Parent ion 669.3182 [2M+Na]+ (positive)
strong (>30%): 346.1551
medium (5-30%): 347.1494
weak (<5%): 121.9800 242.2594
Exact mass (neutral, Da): 323.1634. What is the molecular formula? C19H21N3O2. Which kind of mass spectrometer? Bruker timsTOF Pro 2. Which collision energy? 60 eV. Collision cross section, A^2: 261.6.
